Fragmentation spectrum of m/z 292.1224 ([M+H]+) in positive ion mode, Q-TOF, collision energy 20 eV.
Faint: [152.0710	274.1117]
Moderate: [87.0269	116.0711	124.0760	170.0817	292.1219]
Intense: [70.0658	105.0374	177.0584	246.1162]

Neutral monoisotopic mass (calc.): 291.1140. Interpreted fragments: 246.1162 C11H20NO3S+, 177.0584 C7H13O3S+, 70.0658 C4H8N+. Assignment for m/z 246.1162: C11H20NO3S+. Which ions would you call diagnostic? 70.0658 = pyrrolinium (proline/pyrrolidine immonium). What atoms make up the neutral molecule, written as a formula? C12H21NO5S. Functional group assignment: carboxylic acid, amide, pyrrolidine. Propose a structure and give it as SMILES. CC(C)CS(=O)(=O)CCC(=O)N1CCCC1C(=O)O. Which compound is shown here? (2R)-1-[3-(2-methylpropanesulfonyl)propanoyl]pyrrolidine-2-carboxylic acid.
